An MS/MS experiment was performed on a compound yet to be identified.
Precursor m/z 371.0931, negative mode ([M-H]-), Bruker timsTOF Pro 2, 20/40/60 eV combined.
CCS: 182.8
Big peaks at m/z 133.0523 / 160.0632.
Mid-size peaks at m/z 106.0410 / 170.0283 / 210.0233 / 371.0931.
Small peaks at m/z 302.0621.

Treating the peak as [M-H]- leaves a neutral of 371.0931 + 1.0073 = 372.1004 Da.
141 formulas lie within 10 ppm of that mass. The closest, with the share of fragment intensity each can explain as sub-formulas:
C16H16N6O3S -0.2 ppm, 100%
C14H18F2N6S2 +0.4 ppm, 100%
C19H12F4N4 +1.5 ppm, 100%
C17H9FN10 +2.2 ppm, 100%
C9H10F6N10 +2.6 ppm, 100%
Both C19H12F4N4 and C16H16N6O3S rationalize the MS/MS pattern to the same extent, and the correct formula is C16H16N6O3S (-0.2 ppm, RDBE 12).
Sub-formulas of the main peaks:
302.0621 C14H12N3O3S-, loss of C2H3N3
210.0233 C9H8NO3S-, loss of C7H7N5
170.0283 C7H8NO2S-, loss of C9H7N5O
160.0632 C7H6N5-, loss of C9H9NO3S
106.0410 C5H4N3-, loss of C11H11N3O3S
Annotated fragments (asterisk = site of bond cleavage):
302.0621 *c1ncccc1NC(=O)NCc1ccc(S(C)(=O)=O)cc1
210.0233 *C(=O)NCc1ccc(S(C)(=O)=O)cc1
170.0283 *NCc1ccc(S(*)(=O)=O)cc1
160.0632 *Nc1cccnc1-n1cncn1
Identified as CS(=O)(=O)c1ccc(CNC(=O)Nc2cccnc2-n2cncn2)cc1 (molecular formula C16H16N6O3S).
